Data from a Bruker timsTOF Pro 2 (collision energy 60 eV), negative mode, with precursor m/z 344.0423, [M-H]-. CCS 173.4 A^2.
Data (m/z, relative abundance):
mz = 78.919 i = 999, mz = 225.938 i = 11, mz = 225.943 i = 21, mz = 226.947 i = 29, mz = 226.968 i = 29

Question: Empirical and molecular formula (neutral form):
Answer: C13H17BrFN3O2
Question: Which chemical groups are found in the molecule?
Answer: methoxy; urea; pyridine; pyrrolidine; aryl bromide
Question: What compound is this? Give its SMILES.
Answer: COc1ncc(NC(=O)N2CCC(CF)C2)c(C)c1Br
Question: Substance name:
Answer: N-(5-bromo-6-methoxy-4-methylpyridin-3-yl)-3-(fluoromethyl)pyrrolidine-1-carboxamide
